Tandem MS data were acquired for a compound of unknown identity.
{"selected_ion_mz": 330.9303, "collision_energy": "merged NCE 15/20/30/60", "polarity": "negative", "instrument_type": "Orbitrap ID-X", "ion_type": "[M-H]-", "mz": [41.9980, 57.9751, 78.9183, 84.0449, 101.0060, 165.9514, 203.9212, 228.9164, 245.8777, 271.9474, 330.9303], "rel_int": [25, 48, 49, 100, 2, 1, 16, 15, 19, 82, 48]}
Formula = C11H10BrClN2OS
Smiles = O=C(NC(=S)Nc1ccc(Br)c(Cl)c1)C1CC1
Name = N-[(4-bromo-3-chlorophenyl)carbamothioyl]cyclopropanecarboxamide
